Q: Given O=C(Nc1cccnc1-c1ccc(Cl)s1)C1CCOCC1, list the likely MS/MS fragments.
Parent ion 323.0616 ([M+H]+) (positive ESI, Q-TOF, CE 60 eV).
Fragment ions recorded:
Strong (>30%): 175.0333; 211.0103; 131.0614; 143.0615; 132.0689 | Medium (5-30%): 93.0460; 149.0298; 159.0146; 174.0255; 208.9943; 166.0301; 202.0202; 179.0382; 142.0532; 184.0039; 193.9827
